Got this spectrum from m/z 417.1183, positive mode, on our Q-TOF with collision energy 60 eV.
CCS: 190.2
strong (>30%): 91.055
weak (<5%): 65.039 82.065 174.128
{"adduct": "[M+H]+", "formula": "C21H25BrN2O2", "fragments": "91.055 C7H7+, 82.065 C5H8N+", "diagnostic_ions": "91.055 = benzyl/tropylium", "groups": "amide, tertiary amine, benzene ring, piperidine, aryl bromide", "smiles": "O=C(CCOc1ccc(Br)cc1)NC1CCN(Cc2ccccc2)CC1"}
